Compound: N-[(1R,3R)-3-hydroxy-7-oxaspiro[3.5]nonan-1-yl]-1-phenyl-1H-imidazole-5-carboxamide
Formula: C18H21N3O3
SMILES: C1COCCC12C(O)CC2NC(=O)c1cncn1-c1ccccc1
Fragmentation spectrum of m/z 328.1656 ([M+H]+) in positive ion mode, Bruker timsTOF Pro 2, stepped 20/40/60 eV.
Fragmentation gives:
big peaks (> 30 %): 328.167 [C18H22N3O3+], 171.057 [C10H7N2O+]
mid-size peaks (5–30 %): 214.098 [C12H12N3O+], 188.083 [C10H10N3O+], 145.077 [C9H9N2+], 116.050 [C8H6N+]
small peaks (≤ 5 %): 118.066 [C8H8N+], 104.050 [C7H6N+]
CCS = 180.0
